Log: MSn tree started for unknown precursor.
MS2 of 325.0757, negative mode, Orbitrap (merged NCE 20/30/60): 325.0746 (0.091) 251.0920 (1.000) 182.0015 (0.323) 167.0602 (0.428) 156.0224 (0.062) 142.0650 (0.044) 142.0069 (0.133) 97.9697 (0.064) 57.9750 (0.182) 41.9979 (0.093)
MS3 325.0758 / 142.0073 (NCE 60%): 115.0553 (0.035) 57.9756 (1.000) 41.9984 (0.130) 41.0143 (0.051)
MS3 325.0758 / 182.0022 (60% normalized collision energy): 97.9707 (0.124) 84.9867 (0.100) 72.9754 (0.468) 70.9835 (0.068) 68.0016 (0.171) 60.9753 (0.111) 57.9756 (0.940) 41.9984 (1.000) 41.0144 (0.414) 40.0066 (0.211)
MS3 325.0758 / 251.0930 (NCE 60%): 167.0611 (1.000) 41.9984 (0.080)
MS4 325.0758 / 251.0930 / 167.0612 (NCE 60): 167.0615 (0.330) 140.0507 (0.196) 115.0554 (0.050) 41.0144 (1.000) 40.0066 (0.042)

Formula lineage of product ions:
C16H13N4O2S-, minus C12H9NO gives C4H4N3OS-
C16H13N4O2S-, minus C10H9N gives C6H4N3O2S-
Adduct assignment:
[M-H]-
Top-ranked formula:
C16H14N4O2S
Any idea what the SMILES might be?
Cc1n[nH]c(SCC(=O)Nc2ccc3ccccc3c2)nc1=O
